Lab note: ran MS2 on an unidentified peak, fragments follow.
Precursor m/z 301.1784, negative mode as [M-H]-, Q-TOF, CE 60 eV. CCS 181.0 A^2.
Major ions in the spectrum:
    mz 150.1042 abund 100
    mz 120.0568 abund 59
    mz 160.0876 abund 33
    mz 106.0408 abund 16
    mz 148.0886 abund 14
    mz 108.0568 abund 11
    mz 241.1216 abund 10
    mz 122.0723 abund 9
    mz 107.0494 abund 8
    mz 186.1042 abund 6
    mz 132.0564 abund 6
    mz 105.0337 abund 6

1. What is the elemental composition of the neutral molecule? C15H22N6O
2. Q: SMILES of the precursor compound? CCc1cc(C)nc(N(C)CC2OCCC2c2ncn[nH]2)n1
3. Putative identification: 4-ethyl-N,6-dimethyl-N-{[(2S,3S)-3-(1H-1,2,4-triazol-5-yl)oxolan-2-yl]methyl}pyrimidin-2-amine
